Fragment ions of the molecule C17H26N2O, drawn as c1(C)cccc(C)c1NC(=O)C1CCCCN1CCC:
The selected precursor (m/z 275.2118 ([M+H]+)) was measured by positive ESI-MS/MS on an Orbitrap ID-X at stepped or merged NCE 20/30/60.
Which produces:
(56.049, 3) [C3H6N+]
(84.081, 17) [C5H10N+]
(98.096, 5) [C6H12N+]
(126.128, 100) [C8H16N+]
(275.212, 20) [C17H27N2O+]
